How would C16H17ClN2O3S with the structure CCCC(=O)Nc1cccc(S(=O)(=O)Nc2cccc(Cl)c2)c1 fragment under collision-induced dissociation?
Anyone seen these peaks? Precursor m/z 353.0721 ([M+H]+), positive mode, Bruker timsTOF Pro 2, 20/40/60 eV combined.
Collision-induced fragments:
strong (>30%): 127.019 [C9H3O+] 162.092 [C10H12NO+]
medium (5-30%): 71.049 [C4H7O+] 92.050 [C6H6N+] 93.057 [C6H7N+] 133.052 156.012 [C6H6NO2S+] 184.099 226.053 [C10H12NO3S+] 353.072 [C16H18ClN2O3S+]
weak (<5%): 134.097 [C9H12N+] 143.013 289.110
